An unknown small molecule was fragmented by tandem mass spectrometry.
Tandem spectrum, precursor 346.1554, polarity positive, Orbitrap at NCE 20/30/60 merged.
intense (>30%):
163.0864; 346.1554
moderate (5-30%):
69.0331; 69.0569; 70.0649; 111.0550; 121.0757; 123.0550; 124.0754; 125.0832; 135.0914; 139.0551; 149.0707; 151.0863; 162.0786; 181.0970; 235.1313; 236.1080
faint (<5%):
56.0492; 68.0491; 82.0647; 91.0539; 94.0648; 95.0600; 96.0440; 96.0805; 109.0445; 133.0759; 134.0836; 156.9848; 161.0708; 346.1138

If [M+H]+ is correct, the neutral compound is 346.1554 - 1.0073 = 345.1481 Da.
Mass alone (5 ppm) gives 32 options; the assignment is C18H20FN3O3, error -2.2 ppm, RDBE 10.
Fragment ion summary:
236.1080 C13H15FNO2+, loss of C5H6N2O
163.0864 C9H11N2O+, loss of C9H10FNO2
149.0707 C8H9N2O+, loss of C10H12FNO2
139.0551 C8H8FO+, loss of C10H13N3O2
125.0832 C7H11NO+, loss of C11H10FN2O2
121.0757 C7H9N2+, loss of C11H12FNO3
111.0550 C5H7N2O+, loss of C13H14FNO2
70.0649 C4H8N+, loss of C14H13FN2O3
69.0569 C4H7N+, loss of C14H14FN2O3
Fragmentation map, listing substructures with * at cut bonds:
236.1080 *CC1CN(C(=O)C(C)Oc2ccccc2F)C1
163.0864 *CC(C*)Cn1nc(C)ccc1=O
139.0551 *C(C)Oc1ccccc1F
125.0832 *CC1CN(C(=O)C(*)C)C1
Match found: C18H20FN3O3 / C1C(Cn2nc(C)ccc2=O)CN1C(=O)C(C)Oc1ccccc1F
Stereo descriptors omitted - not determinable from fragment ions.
